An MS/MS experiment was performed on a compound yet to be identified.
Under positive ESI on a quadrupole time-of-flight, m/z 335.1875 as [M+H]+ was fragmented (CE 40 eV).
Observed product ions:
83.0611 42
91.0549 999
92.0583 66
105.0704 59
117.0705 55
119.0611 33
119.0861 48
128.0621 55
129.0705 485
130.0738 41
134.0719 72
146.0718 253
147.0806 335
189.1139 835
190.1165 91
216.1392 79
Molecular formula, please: C20H22N4O
Structure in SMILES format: N#Cc1ccc(N2CCN(C(=O)CCCc3ccccc3)CC2)cn1
Compound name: 5-[4-(4-phenylbutanoyl)piperazin-1-yl]pyridine-2-carbonitrile
